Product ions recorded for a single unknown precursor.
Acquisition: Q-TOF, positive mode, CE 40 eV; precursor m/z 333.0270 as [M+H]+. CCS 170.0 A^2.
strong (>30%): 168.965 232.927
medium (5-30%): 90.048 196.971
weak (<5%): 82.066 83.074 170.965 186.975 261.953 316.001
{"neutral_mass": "332.0194", "precursor_ion": "C12H18BrN2O2S+", "fragments": "232.927 C7H6BrO2S+; 168.965 C7H6Br+; 90.048 C7H6+", "formula": "C12H17BrN2O2S", "rdbe": "5", "groups": "primary amine; sulfonamide; benzene ring; piperidine; aryl bromide", "smiles": "Cc1cc(S(=O)(=O)N2CCCC(N)C2)ccc1Br"}
